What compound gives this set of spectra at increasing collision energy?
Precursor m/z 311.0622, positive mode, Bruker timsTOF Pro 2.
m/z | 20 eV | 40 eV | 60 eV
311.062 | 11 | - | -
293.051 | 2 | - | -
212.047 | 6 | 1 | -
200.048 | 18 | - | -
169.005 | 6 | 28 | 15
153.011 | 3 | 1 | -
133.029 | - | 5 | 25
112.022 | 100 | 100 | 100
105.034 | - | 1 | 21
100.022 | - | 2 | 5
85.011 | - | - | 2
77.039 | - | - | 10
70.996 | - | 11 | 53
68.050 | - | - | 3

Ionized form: [M+H]+
Peak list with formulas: 200.048 C9H11ClNO2+, 169.005 C8H6ClO2+, 133.029 C8H5O2+, 112.022 C5H6NS+, 105.034 C7H5O+
What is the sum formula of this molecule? C14H15ClN2O2S
Structure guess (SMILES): c1nc(C)sc1CN(C)Cc1cccc(C(=O)O)c1Cl
Title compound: 2-chloro-3-({methyl[(2-methyl-1,3-thiazol-5-yl)methyl]amino}methyl)benzoic acid
